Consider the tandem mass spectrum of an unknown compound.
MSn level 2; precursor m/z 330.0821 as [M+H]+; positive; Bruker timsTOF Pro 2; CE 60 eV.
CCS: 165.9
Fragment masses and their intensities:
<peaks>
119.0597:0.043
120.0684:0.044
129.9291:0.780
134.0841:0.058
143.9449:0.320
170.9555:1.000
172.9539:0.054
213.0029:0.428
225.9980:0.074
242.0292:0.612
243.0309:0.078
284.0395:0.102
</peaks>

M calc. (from [M+H]+): 330.0821 - 1.0073 = 329.0748 Da
The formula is C13H20BrN3O2 (+2.8 ppm, RDBE 5).
Interpretation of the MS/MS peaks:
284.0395 C11H15BrN3O+, loss of C2H6O
242.0292 C9H13BrN3+, loss of C4H8O2
225.9980 C8H9BrN3+, loss of C5H12O2
213.0029 C8H10BrN2+, loss of C5H11NO2
170.9555 C5H4BrN2+, loss of C8H17NO2
134.0841 C8H10N2+, loss of C5H11BrNO2
Confirmed: Cc1nc(C(C)C)nc(NCC2(CO)COC2)c1Br (C13H20BrN3O2).
Caveat: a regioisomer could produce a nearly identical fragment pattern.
